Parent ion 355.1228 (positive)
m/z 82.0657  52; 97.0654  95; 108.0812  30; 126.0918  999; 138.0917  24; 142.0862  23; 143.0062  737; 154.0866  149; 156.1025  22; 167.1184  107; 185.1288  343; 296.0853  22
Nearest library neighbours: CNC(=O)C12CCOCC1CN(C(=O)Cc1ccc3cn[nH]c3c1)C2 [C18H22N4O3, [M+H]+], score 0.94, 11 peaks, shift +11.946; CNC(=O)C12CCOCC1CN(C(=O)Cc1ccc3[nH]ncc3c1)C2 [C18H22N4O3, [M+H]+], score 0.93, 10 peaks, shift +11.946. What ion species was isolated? [M+H]+. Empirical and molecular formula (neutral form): C17H20ClFN2O3. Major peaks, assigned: 185.1288 C9H17N2O2+; 167.1184 C9H15N2O+; 154.0866 C8H12NO2+; 143.0062 C7H5ClF+; 126.0918 C7H12NO+; 108.0812 C7H10N+; 97.0654 C6H9O+; 82.0657 C5H8N+. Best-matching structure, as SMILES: c1(CC(=O)N2CC3COCCC3(C(=O)NC)C2)ccc(F)cc1Cl. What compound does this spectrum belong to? (3aR,7aR)-2-[2-(2-chloro-4-fluorophenyl)acetyl]-N-methyl-octahydropyrano[3,4-c]pyrrole-7a-carboxamide. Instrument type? Bruker timsTOF Pro 2. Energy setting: 40 eV. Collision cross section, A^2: 179.9.
